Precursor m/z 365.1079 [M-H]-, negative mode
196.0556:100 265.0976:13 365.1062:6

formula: C19H18N4O2S
groups: amide, benzene ring, pyridine, pyrrolidine, thiazole
smiles: O=C(Nc1nccs1)C1CCCN1C(=O)Cc1cnc2ccccc2c1
name: 1-[2-(quinolin-3-yl)acetyl]-N-(1,3-thiazol-2-yl)pyrrolidine-2-carboxamide
instrument: Bruker timsTOF Pro 2
collision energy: 20 eV
ccs: 198.6
